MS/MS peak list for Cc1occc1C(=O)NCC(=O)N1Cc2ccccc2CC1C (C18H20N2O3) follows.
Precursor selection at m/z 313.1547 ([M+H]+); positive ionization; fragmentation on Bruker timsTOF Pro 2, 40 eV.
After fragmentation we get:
m/z=109.029; int=1000; assignment=C6H5O2+
m/z=148.113; int=241; assignment=C10H14N+
m/z=131.086; int=61; assignment=C10H11+
m/z=146.098; int=27; assignment=C10H12N+
Collision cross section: 177.4
